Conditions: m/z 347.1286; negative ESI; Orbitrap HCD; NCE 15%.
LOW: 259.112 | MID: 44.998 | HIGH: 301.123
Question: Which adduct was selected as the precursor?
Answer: [M+HCOO]-
Question: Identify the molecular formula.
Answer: C13H22N2O4S
Question: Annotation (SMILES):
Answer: CC(=O)N1CCCCC1C(=O)NCC1(S(C)(=O)=O)CC1
